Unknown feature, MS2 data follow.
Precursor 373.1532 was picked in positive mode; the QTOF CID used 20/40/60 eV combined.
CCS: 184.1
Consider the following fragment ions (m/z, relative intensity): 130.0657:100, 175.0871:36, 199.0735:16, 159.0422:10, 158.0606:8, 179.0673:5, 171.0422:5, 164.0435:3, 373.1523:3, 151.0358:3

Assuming [M+H]+, what neutral mass results? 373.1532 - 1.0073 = 372.1459 Da.
Mass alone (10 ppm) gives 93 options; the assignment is C21H19F3N2O, error +2.6 ppm, RDBE 12.
Explained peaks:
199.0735 C11H10F3+, loss of C10H10N2O
175.0871 C10H11N2O+, loss of C11H9F3
171.0422 C9H6F3+, loss of C12H14N2O
164.0435 C10H6F2+, loss of C11H14FN2O
159.0422 C8H6F3+, loss of C13H14N2O
158.0606 C10H8NO+, loss of C11H12F3N
Possible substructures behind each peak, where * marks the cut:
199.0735 *C1(c2cccc(C(F)(F)F)c2)CCC1
175.0871 *NC(=O)Cc1c[nH]c2ccccc12
158.0606 *C(=O)Cc1c[nH]c2ccccc12
This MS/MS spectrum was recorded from O=C(Cc1c[nH]c2ccccc12)NC1(c2cccc(C(F)(F)F)c2)CCC1, which has the formula C21H19F3N2O.
